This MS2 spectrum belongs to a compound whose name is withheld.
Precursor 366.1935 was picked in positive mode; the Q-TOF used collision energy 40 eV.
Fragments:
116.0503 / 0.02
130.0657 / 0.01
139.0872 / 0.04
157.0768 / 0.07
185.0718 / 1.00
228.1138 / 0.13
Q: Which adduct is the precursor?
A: [M+H]+
Q: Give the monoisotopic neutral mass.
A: 365.1852
Q: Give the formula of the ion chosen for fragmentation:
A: C20H24N5O2+
Q: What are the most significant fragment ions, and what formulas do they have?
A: 228.1138 C13H14N3O+, 185.0718 C11H9N2O+, 157.0768 C10H9N2+, 139.0872 C7H11N2O+
Q: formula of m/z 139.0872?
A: C7H11N2O+
Q: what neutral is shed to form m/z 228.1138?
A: C7H10N2O
Q: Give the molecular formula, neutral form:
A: C20H23N5O2
Q: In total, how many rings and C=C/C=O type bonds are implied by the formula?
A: 12
Q: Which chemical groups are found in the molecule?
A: amide; benzene ring; morpholine; pyrazole
Q: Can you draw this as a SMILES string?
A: Cc1n[nH]c(C)c1C1COCCN1C(=O)c1ccc(-n2nccc2C)cc1
